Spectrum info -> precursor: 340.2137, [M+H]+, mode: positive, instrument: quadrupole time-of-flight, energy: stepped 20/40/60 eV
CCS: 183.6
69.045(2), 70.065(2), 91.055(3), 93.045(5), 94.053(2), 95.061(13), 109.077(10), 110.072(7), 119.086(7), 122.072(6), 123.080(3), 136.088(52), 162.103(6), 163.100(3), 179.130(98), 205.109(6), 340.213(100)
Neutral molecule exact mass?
339.2059
Possible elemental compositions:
C16H34FNOS2 (-0.5 ppm), C19H25N5O (+1.5 ppm), C16H35ClNO2P (-8.8 ppm), C19H30FNOS (+9.5 ppm); 22 CHNOPSFCl formulas within 10 ppm
Assigned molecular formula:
C19H25N5O
Top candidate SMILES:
Cc1nccc(N2CCN(C(=O)NCCc3ccc(C)cc3)CC2)n1
